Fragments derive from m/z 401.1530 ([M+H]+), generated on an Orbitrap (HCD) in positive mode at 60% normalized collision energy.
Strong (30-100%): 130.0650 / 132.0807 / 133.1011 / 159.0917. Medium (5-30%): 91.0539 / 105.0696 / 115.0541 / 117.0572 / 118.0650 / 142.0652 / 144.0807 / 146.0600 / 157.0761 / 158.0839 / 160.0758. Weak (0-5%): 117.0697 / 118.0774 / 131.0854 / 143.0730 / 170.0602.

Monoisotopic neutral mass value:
400.1457
Identify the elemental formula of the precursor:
C21H25N2O4S+
Product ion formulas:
133.1011 C10H13+, 132.0807 C9H10N+, 130.0650 C9H8N+
Which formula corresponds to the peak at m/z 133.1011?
C10H13+
Neutral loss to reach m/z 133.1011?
C11H12N2O4S
Notable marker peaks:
159.0917 = tryptophan immonium; 130.0650 = indolylmethyl (quinolinium)
Proposed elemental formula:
C21H24N2O4S
What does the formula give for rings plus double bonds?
11
Compound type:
Benzenesulfonamides
Substructures:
carboxylic acid, sulfonamide, benzene ring, indole
Write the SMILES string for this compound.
c1(S(=O)(=O)NC(Cc2c[nH]c3ccccc23)C(=O)O)c(C)c(C)cc(C)c1C
